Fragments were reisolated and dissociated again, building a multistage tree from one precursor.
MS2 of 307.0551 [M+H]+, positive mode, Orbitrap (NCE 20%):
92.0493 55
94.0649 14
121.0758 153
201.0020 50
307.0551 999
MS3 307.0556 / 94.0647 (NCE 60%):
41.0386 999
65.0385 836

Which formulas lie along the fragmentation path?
C13H16BrN4+, minus C7H8BrN3 gives C6H8N+
{"formula": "C13H15BrN4", "smiles": "c1cncc(CN2CC(Cn3cc(Br)cn3)C2)c1"}
